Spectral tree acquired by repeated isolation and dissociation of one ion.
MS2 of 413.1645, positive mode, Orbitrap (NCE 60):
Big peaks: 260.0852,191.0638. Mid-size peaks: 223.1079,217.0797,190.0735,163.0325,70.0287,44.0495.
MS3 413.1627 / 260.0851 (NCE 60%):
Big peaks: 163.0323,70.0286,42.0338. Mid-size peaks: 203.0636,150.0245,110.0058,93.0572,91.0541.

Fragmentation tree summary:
C21H25N4O3S+, minus C8H11NO2 gives C13H14N3OS+
1. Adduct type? [M+H]+
2. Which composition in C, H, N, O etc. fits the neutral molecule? C21H24N4O3S
3. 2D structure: COc1cccc(NC(=O)NCCn2nc(-c3ccsc3)cc2C2CC2)c1OC
